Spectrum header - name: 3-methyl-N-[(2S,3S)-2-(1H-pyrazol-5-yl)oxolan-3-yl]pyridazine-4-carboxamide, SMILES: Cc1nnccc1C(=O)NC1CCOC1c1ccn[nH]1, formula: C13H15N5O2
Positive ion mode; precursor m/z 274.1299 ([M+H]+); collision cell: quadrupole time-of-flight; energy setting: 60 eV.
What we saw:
         M/Z        Abund
      81.046          100
      92.050           46
      93.046           98
      94.053           45
      95.061           66
     107.061           50
     119.061           54
     134.072           61
CCS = 165.9
